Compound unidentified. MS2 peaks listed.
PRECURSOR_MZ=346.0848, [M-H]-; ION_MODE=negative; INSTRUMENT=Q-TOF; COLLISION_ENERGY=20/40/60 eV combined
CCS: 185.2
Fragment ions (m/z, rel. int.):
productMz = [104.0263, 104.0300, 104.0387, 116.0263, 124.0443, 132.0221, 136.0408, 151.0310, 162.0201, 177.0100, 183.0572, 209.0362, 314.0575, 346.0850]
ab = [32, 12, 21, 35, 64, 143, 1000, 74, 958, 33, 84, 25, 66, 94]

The [M-H]- assignment implies a neutral mass of 346.0848 + 1.0073 = 347.0921 Da.
Formula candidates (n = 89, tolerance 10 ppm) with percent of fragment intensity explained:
C17H18NO5P -0.5 ppm, 100%
C16H14FN3O5 +0.9 ppm, 100%
C14H16F3N3O2S +1.6 ppm, 100%
C12H13N9O2S +2.3 ppm, 100%
C13H15F2N3O6 -2.3 ppm, 100%
Fragment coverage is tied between C16H14FN3O5 and C17H18NO5P; the assignment is C16H14FN3O5 (+0.9 ppm, RDBE 11).
Main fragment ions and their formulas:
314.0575 C15H9FN3O4-, loss of methanol (CH4O)
183.0572 C8H8FN2O2-, loss of C8H5NO3
177.0100 C8H2FN2O2-, loss of C8H11NO3
162.0201 C8H4NO3-, loss of C8H9FN2O2
151.0310 C7H4FN2O-, loss of C9H9NO4
136.0408 C7H6NO2-, loss of C9H7FN2O3
124.0443 C6H5FN2-, loss of C10H8NO5
Product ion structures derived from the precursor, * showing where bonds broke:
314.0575 *C(=O)Nc1cc(NC(=O)Cc2ccc([N+](=O)[O-])cc2)ccc1F
183.0572 *Nc1ccc(F)c(NC(=O)OC)c1
177.0100 *C(=O)Nc1ccc(F)c(NC(*)=O)c1
162.0201 *C(=O)Cc1ccc([N+](=O)[O-])cc1
All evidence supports C16H14FN3O5 with the connectivity COC(=O)Nc1cc(NC(=O)Cc2ccc([N+](=O)[O-])cc2)ccc1F.
